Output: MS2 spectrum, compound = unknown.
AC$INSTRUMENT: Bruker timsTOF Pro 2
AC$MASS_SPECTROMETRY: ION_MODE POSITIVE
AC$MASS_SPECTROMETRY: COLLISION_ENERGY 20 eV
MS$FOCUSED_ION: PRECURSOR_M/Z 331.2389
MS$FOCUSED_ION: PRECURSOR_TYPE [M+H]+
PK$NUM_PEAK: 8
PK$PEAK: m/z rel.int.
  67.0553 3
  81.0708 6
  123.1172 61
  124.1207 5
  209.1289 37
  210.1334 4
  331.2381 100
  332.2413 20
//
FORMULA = C20H30N2O2
SMILES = CC1(C)C2CCCC2C1NCc1ccncc1OCC1CCOC1
